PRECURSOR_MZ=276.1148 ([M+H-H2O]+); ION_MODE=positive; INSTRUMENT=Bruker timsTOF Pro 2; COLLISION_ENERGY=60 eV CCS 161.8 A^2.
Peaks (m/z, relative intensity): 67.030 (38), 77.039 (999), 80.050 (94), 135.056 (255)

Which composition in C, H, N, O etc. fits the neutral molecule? C17H15N3O2. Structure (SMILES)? Cc1cccc(CNC(=O)c2nc3ccccc3c(=O)[nH]2)c1.
